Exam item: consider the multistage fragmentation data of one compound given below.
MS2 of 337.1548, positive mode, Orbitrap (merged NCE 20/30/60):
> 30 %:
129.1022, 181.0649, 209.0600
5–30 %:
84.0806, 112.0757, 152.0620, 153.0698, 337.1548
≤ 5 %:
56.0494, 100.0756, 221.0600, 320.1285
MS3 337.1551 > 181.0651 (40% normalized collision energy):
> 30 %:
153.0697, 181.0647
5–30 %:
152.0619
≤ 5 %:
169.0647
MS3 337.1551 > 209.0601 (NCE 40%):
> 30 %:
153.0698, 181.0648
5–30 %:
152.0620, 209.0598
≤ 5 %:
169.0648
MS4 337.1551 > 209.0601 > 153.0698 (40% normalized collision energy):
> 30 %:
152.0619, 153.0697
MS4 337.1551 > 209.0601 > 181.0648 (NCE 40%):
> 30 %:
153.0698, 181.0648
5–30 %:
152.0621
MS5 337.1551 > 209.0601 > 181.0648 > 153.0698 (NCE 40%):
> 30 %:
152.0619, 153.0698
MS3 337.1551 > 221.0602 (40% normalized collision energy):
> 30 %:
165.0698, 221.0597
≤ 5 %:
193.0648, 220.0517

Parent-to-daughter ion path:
C20H21N2O3+ -(C7H12N2O2)-> C13H9O+
C20H21N2O3+ -(C6H12N2O)-> C14H9O2+ -(C2O2)-> C12H9+
C20H21N2O3+ -(C6H12N2O)-> C14H9O2+ -(CO)-> C13H9O+ -(CO)-> C12H9+
C20H21N2O3+ -(C5H12N2O)-> C15H9O2+
adduct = [M+H]+
formula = C20H20N2O3
smiles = NC(=O)C1CCCN(C(=O)Cc2cc3c(ccc4ccccc43)o2)C1
